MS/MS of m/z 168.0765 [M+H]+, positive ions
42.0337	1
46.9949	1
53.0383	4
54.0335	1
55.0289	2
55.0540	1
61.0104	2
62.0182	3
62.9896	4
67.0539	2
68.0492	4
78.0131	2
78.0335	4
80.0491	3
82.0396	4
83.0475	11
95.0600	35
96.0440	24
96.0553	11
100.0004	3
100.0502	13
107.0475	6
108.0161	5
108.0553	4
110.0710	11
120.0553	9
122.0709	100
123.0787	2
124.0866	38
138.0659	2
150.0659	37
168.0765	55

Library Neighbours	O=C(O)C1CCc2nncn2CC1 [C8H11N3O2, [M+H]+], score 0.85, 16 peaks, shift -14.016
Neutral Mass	167.0695
Candidate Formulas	C7H9N3O2 (-1.5 ppm)
Formula	C7H9N3O2
Fragments	150.0659 C7H8N3O+; 124.0866 C6H10N3+; 122.0709 C6H8N3+; 95.0600 C5H7N2+; 83.0475 C3H5N3+
Smiles	O=C(O)C1CCc2nncn2C1
Instrument	Orbitrap ID-X
Collision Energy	NCE 45%
